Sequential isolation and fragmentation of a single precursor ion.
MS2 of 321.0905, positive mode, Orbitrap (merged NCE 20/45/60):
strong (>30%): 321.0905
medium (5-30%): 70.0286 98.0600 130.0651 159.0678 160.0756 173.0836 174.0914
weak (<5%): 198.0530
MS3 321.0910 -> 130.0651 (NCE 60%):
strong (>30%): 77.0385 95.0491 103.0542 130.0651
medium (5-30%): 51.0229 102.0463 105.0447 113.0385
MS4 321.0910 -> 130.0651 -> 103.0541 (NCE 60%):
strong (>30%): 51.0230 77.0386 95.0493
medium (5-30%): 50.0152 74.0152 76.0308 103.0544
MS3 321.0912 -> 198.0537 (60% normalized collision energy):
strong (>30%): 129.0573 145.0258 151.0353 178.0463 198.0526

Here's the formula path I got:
C15H17N2O4S+ -(C6H9NO4S)-> C9H8N+ -(CHN)-> C8H7+
C15H17N2O4S+ -(C3H9NO2S)-> C12H8NO2+
adduct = [M+H]+
formula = C15H16N2O4S
smiles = c12ccccc1c(C(=O)N1CCS(=O)(=O)CC1)cc(OC)n2
